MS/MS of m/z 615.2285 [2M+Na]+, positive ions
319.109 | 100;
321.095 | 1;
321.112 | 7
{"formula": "C14H20N2O3S", "instrument": "Bruker timsTOF Pro 2", "collision_energy": "60 eV", "ccs": "248.3"}
